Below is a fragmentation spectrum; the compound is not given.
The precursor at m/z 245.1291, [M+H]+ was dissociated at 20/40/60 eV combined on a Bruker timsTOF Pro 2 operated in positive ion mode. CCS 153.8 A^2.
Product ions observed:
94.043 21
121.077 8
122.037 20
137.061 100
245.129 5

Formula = C14H16N2O2
Smiles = COc1ccc(CN(C)c2ccccn2)cc1O
